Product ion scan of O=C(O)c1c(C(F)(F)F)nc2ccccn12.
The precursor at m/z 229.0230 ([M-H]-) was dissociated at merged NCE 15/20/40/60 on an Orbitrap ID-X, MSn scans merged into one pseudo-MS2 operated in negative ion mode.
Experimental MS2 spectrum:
50.0034	3
88.0003	36
91.0300	14
98.0035	5 [C7N-]
125.0144	2 [C8HN2-]
145.0206	6 [C8H2FN2-]
165.0267	6 [C8H3F2N2-]
185.0328	100 [C8H4F3N2-]
